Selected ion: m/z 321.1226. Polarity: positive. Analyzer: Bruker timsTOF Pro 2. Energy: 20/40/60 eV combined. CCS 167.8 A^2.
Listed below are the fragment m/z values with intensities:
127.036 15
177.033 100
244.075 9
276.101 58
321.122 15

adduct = [M+H]+
formula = C14H16F4N2O2
smiles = COC1CC(C(N)=O)N(Cc2ccc(F)c(C(F)(F)F)c2)C1
name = (2S,4S)-1-{[4-fluoro-3-(trifluoromethyl)phenyl]methyl}-4-methoxypyrrolidine-2-carboxamide
